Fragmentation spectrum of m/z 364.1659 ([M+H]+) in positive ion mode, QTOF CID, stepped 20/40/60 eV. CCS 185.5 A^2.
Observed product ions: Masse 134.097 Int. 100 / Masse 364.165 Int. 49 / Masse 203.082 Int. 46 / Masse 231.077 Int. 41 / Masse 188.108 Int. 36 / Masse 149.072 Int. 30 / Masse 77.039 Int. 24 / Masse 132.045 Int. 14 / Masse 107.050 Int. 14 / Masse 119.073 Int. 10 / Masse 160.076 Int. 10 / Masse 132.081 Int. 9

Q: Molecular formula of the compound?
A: C21H21N3O3
Q: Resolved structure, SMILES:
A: O(Cc1noc(C2CC(=O)N(c3ccc(CC)cc3)C2)n1)c1ccccc1
Q: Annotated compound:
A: 1-(4-ethylphenyl)-4-[3-(phenoxymethyl)-1,2,4-oxadiazol-5-yl]pyrrolidin-2-one
